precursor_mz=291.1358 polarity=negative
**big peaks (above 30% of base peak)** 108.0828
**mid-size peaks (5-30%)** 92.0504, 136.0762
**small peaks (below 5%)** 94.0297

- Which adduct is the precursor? [M-H]-
- Monoisotopic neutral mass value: 292.1423
- What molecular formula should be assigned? C15H20N2O4
- MS2 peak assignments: 136.0762 C8H10NO-; 108.0828 C7H10N-; 92.0504 C6H6N-
- Which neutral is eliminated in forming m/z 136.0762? C7H9NO3
- From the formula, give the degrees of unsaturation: 7
- Write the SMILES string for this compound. CC(C)c1cc(C(=O)N2CC(C)C(C(=O)O)C2)cc(O)n1
- Instrument: Bruker timsTOF Pro 2
- Energy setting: 60 eV
- CCS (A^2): 173.6
